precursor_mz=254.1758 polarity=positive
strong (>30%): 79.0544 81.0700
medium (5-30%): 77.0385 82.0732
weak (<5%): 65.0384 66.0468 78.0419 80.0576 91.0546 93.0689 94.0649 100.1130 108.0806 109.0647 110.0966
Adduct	[M+H]+
Candidate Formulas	C11H24FNO4 (-1.6 ppm), C14H23NO3 (+2.9 ppm), C12H25F2NS (+3.7 ppm), C12H20FN5 (-6.9 ppm), C7H20FN7O2 (+9.0 ppm); 8 CHNOPSFCl formulas within 10 ppm
Formula	C14H23NO3
Smiles	CC1CC(C)N(C(=O)C2CCC(C(=O)O)CC2)C1
Instrument	Bruker timsTOF Pro 2
Collision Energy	60 eV
Ccs	161.6
